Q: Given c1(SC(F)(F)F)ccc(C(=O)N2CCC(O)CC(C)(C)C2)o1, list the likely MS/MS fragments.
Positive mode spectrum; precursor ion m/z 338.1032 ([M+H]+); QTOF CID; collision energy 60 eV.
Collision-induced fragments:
S (> 30 %): 138.983
M (5–30 %): 69.988 194.973
W (≤ 5 %): 68.980 97.983
